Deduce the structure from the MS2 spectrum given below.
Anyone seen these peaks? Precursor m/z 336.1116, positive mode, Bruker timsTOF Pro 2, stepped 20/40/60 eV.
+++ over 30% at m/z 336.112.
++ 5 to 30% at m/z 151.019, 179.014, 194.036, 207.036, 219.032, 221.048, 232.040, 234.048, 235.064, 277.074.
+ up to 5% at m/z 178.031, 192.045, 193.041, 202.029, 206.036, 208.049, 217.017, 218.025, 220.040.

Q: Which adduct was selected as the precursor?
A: [M+H]+
Q: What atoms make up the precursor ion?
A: C16H19ClN3O3+
Q: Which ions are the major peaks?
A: 277.074 C14H14ClN2O2+; 235.064 C12H12ClN2O+; 221.048 C11H10ClN2O+
Q: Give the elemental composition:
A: C16H18ClN3O3
Q: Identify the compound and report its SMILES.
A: CNC(=O)C1CN(c2c(Cl)cnc3ccc(OC)cc23)CCO1
